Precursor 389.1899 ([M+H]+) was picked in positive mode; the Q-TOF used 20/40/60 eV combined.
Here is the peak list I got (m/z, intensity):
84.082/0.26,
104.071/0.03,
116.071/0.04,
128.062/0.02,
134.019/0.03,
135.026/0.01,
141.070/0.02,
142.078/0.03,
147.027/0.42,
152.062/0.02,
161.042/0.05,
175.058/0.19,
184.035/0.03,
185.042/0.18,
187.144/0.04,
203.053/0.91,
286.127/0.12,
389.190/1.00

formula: C21H28N2O3S
smiles: CCN(CC(=O)O)C1CCN(C(=O)CCCc2csc3ccccc23)CC1
name: 2-({1-[4-(1-benzothiophen-3-yl)butanoyl]piperidin-4-yl}(ethyl)amino)acetic acid
